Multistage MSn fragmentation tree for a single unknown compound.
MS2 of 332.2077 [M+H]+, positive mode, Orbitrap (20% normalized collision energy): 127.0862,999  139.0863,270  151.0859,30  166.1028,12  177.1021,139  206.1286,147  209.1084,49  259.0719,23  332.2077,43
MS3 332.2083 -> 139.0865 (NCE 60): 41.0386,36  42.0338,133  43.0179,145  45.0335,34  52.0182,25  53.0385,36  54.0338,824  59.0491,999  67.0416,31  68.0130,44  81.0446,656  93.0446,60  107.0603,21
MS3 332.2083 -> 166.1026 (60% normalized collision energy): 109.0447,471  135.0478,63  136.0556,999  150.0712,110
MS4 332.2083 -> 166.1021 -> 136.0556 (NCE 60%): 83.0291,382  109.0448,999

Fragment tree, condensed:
C17H26N5O2+ -(C10H15N3O)-> C7H11N2O+
formula	C17H25N5O2
smiles	COCCn1cc(CNC(=O)c2cnn(C3CCCC3)c2C)cn1
